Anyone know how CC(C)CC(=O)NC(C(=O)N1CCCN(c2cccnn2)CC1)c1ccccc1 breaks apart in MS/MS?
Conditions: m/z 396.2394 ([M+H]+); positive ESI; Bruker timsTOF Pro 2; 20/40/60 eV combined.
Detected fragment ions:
peaks = {
    79.0547: 57,
    106.0660: 749,
    108.0564: 107,
    122.0723: 139,
    134.0722: 50,
    136.0880: 386,
    162.1030: 153,
    177.1143: 255,
    179.1299: 941,
    295.1558: 109,
    312.1814: 117,
    396.2404: 999
}
